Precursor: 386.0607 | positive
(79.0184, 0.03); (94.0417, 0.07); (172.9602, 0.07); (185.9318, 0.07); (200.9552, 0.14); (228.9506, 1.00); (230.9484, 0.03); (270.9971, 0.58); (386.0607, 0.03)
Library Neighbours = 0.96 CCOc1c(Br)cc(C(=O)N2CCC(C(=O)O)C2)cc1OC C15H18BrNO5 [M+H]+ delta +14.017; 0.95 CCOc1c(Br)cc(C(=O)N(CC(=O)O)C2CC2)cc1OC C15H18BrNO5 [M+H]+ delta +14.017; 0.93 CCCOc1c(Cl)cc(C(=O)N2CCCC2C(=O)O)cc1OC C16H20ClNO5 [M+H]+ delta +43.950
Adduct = [M+H]+
Neutral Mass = 385.0525
Formula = C16H20BrNO5
Precursor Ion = C16H21BrNO5+
Fragments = 270.9971 C11H12BrO3+; 228.9506 C8H6BrO3+; 200.9552 C7H6BrO2+; 172.9602 C6H6BrO+
Smiles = CCCOc1c(Br)cc(C(=O)N2CCCC2C(=O)O)cc1OC
Instrument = Bruker timsTOF Pro 2
Collision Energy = stepped 20/40/60 eV
